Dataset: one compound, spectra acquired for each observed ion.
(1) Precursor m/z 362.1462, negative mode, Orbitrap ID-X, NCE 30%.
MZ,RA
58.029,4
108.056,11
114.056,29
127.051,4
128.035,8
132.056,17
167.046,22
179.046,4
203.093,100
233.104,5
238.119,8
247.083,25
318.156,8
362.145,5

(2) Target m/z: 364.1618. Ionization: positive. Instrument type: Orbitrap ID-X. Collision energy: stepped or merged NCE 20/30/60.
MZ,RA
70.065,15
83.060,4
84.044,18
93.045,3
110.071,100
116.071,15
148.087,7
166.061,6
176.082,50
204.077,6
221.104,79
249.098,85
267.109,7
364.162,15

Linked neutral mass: 363.1535 from 362.1462 as [M-H]-; 363.1545 from 364.1618 as [M+H]+
- Which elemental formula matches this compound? C16H21N5O5
- Which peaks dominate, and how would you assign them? from the [M+H]+ precursor, 249.098 C11H13N4O3+, 221.104 C10H13N4O2+, 176.082 C9H10N3O+, 110.071 C5H8N3+, 84.044 C4H6NO+
- Suggested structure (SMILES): C1CCC(C(=O)O)N1C(=O)C(Cc1cnc[nH]1)NC(=O)C1CCC(=O)N1
- What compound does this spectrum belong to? Pglu-his-pro
